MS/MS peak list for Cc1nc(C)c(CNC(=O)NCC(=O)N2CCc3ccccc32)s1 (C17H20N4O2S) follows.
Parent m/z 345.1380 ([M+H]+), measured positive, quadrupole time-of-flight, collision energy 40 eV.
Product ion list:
major (over 30%): [120.0810	126.0376	169.0436]
moderate (5 to 30%): [85.0107	114.0371	128.0331	146.0601	177.1031	203.0820]
minor (up to 5%): [119.0729	132.0808]
Ion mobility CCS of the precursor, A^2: 177.7
